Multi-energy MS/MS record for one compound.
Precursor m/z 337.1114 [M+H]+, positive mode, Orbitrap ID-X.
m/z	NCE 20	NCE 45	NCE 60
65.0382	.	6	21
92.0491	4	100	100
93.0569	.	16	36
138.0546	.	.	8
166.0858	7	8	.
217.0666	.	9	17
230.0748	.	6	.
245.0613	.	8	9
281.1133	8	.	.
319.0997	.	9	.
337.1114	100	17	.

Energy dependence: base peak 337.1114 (C18H17N4OS+) at low CE -> 92.0491 (C6H6N+) at high CE.
Question: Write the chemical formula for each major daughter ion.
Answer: 217.0666 C11H11N3S+; 93.0569 C6H7N+; 92.0491 C6H6N+
Question: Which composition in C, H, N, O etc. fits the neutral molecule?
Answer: C18H16N4OS
Question: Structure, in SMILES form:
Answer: Cc1cc(C)c2c(n1)sc1c(=O)n(Cc3cccnc3)c(C)nc12
